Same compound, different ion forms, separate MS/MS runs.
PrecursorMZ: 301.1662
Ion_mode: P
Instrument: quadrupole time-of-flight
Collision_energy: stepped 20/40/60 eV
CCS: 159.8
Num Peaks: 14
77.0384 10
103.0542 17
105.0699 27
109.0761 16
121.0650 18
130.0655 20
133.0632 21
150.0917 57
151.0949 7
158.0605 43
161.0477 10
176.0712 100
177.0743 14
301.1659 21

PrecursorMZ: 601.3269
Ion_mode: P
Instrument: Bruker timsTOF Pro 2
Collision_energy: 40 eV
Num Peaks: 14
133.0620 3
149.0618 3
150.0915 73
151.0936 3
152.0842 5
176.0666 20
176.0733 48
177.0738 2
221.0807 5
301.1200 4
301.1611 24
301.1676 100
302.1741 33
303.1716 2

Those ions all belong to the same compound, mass 300.1589 from 301.1662 as [M+H]+; 300.1598 from 601.3269 as [2M+H]+.
formula: C16H20N4O2
fragments: from the [M+H]+ precursor, 176.0712 C10H10NO2+; 158.0605 C10H8NO+; 150.0917 C9H12NO+; 133.0632 C9H9O+; 105.0699 C8H9+
smiles: Cn1cc(CCNC(=O)N2CCc3ccc(O)cc3C2)cn1
name: 7-hydroxy-N-[2-(1-methyl-1H-pyrazol-4-yl)ethyl]-1,2,3,4-tetrahydroisoquinoline-2-carboxamide
